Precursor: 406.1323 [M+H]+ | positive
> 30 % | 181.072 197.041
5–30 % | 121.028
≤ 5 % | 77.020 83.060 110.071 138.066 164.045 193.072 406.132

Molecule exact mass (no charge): 405.1249. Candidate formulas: C18H17F2N5O4 (+0.4 ppm), C13H23N7O4S2 (-0.7 ppm), C12H21FN9O2PS (-2.6 ppm); 75 CHNOPSFCl formulas within 5 ppm. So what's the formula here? C18H17F2N5O4. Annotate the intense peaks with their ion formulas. 197.041 C10H7F2O2+, 181.072 C7H9N4O2+, 138.066 C6H8N3O+, 121.028 C7H5O2+, 77.020 C3H3F2+. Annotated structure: Cn1ccnc1C1(CNC(=O)c2ccc(OC3CC3(F)F)cc2)NC(=O)NC1=O. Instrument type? Orbitrap ID-X. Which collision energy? NCE 30.
